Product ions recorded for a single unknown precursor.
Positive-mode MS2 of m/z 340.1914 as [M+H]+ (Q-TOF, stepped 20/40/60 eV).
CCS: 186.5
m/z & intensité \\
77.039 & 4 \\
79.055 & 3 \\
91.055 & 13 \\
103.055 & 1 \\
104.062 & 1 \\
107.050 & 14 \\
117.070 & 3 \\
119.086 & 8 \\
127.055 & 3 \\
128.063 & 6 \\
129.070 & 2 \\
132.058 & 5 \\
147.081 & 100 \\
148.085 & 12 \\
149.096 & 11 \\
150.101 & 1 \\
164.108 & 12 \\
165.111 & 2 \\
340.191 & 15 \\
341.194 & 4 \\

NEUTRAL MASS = 339.1834
PRECURSOR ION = C21H26NO3+
FRAGMENTS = 164.108 C10H14NO+, 149.096 C10H13O+, 147.081 C10H11O+, 132.058 C9H8O+, 128.063 C10H8+, 119.086 C9H11+, 107.050 C7H7O+, 91.055 C7H7+
DIAGNOSTIC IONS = 107.050 = hydroxybenzyl; 91.055 = benzyl/tropylium; 77.039 = phenyl
FORMULA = C21H25NO3
RDBE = 10
GROUPS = amide, benzene ring
SMILES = C(CNC(=O)Cc1cccc(OCCC)c1)c1ccc2c(c1)CCO2
